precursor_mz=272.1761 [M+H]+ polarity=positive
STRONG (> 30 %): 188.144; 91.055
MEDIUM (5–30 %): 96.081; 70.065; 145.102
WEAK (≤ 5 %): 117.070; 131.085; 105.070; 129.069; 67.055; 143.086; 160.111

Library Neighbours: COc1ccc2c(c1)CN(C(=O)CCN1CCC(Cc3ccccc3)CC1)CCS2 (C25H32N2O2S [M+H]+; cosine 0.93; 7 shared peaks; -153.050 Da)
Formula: C16H21N3O
Fragments: 188.144 C13H18N+; 145.102 C11H13+; 117.070 C9H9+; 96.081 C6H10N+; 91.055 C7H7+; 70.065 C4H8N+
Diagnostic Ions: 91.055 = benzyl/tropylium
Name: 4-benzyl-1-[(5-methyl-1,3,4-oxadiazol-2-yl)methyl]piperidine
Smiles: o1c(C)nnc1CN1CCC(Cc2ccccc2)CC1
Instrument: Bruker timsTOF Pro 2
Collision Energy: 40 eV
Ccs: 170.0
